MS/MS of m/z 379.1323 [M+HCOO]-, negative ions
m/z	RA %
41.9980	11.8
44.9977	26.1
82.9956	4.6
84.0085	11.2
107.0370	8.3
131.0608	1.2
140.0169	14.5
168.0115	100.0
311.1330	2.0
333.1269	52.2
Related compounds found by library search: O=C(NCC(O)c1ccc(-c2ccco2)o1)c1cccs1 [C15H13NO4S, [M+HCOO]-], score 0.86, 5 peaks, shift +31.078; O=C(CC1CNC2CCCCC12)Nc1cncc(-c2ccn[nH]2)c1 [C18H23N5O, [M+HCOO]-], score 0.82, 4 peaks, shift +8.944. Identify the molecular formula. C17H22N2O3S. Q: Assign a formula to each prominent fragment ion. 333.1269 C17H21N2O3S-; 168.0115 C7H6NO2S-; 140.0169 C6H6NOS-; 107.0370 C6H5NO-; 84.0085 C3H2NO2-; 82.9956 C4H3S-; 41.9980 CNO-. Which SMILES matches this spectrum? CCCCOc1ccc(NC(=O)NCC(O)c2cccs2)cc1. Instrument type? Orbitrap ID-X. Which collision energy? merged NCE 15/20/60.
